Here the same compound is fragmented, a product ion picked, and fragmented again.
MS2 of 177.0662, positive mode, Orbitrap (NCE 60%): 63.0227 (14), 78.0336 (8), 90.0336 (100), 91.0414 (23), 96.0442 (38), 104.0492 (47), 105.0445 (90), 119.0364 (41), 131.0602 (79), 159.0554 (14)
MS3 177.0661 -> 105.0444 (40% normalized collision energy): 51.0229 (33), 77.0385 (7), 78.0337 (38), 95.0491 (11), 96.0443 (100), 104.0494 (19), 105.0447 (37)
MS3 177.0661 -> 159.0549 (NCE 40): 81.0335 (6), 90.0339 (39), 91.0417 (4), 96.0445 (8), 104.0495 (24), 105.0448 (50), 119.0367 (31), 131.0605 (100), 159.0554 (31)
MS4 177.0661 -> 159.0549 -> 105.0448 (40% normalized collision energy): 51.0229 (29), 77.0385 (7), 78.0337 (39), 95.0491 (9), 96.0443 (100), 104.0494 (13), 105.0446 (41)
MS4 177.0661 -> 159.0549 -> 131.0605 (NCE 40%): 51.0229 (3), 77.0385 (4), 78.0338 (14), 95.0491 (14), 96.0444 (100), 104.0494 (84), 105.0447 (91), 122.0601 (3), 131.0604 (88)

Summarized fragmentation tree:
C9H9N2O2+ -(H2O)-> C9H7N2O+ -(C3H2O)-> C6H5N2+
C9H9N2O2+ -(H2O)-> C9H7N2O+ -(CO)-> C8H7N2+
What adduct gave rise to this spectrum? [M+H]+
Formula: C9H8N2O2
Structure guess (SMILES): Cc1nc(C(=O)O)c2ccccn12
Identified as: 3-methylimidazo[1,5-a]pyridine-1-carboxylic acid
